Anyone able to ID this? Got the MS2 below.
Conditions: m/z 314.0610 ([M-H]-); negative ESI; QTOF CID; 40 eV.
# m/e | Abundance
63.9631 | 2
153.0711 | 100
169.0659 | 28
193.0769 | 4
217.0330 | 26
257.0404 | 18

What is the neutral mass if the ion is [M-H]-? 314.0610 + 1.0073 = 315.0683 Da.
There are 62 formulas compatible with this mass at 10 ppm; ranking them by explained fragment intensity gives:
C15H13N3O3S +1.6 ppm, 100%
C12H14FN3O4S -2.0 ppm, 100%
C7H14F5N3O3S +2.1 ppm, 100%
C13H18NO4PS -3.6 ppm, 100%
C14H18ClNO3S -4.2 ppm, 100%
Coverage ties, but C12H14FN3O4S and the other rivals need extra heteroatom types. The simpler C15H13N3O3S is right (+1.6 ppm; RDBE 11).
Identify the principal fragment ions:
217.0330 C12H9O2S-, loss of C3H3N3O
153.0711 C12H9-, loss of C3H3N3O3S
Rough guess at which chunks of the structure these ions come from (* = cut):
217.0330 *S(=O)(=O)c1ccc(-c2ccccc2)cc1
153.0711 *c1ccc(-c2ccccc2)cc1
Identified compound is N-(5-methyl-1,2,4-oxadiazol-3-yl)-[1,1'-biphenyl]-4-sulfonamide; C15H13N3O3S; Cc1nc(NS(=O)(=O)c2ccc(-c3ccccc3)cc2)no1
